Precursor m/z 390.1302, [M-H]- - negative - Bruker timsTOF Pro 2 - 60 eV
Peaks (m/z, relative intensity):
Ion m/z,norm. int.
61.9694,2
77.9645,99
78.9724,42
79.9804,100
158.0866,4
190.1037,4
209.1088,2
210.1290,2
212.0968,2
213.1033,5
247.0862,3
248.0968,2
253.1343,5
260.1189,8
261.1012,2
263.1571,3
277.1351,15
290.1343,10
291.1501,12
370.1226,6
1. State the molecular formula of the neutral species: C19H22FN3O3S
2. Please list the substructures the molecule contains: amide, sulfonamide, benzene ring, aryl fluoride
3. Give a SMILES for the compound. Cc1[nH]c(C(=O)N2CC3(CCCC3)c3cccc(F)c32)c(C)c1S(N)(=O)=O
